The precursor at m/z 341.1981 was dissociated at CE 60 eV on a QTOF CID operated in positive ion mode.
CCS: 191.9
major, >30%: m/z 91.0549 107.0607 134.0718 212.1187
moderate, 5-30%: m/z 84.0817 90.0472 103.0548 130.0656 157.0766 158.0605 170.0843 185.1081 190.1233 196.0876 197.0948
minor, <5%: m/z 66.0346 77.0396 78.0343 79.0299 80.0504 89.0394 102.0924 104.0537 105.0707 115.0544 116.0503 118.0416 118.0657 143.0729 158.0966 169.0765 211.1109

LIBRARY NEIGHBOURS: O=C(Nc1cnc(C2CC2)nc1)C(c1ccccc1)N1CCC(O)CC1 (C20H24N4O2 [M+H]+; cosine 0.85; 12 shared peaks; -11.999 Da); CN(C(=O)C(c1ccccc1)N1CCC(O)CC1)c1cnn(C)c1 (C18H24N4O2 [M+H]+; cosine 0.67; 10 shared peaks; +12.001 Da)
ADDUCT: [M+H]+
FORMULA: C19H24N4O2
FRAGMENTS: 134.0718 C7H8N3+, 107.0607 C6H7N2+, 91.0549 C7H7+
SMILES: CCc1ncc(NC(=O)C(c2ccccc2)N2CCC(O)CC2)cn1
